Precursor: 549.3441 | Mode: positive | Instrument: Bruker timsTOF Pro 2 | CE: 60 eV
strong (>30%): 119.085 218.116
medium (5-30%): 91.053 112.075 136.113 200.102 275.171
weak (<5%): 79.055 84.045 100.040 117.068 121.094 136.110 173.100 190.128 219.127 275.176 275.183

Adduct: [2M+H]+
Neutral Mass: 274.1681
Formula: C16H22N2O2
Fragments: 218.116 C13H16NO2+; 136.113 C9H14N+; 119.085 C9H11+; 112.075 C6H10NO+; 91.053 C7H7+
Smiles: C(C)N1CC(C(=O)NCCc2cccc(C)c2)CC1=O
Name: 1-ethyl-N-[2-(3-methylphenyl)ethyl]-5-oxopyrrolidine-3-carboxamide
